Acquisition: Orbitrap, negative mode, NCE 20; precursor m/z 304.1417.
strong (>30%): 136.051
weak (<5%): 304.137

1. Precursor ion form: [M-H]-
2. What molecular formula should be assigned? C14H19N5O3
3. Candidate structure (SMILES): CCC(=O)N1CCC(NC(=O)Nc2ccc(C(N)=O)nc2)C1
